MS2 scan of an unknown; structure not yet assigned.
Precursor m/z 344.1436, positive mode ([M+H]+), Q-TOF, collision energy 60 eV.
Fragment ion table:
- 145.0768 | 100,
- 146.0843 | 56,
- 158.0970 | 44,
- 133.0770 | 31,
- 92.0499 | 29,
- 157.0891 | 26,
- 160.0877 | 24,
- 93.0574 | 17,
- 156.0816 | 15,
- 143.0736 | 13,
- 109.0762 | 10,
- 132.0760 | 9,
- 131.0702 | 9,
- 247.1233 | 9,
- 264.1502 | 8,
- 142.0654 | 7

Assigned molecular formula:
C18H21N3O2S
Annotation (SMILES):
O=S(C)(=O)Cc1cccc(NCc2cnc3ccc(C)cn23)c1C
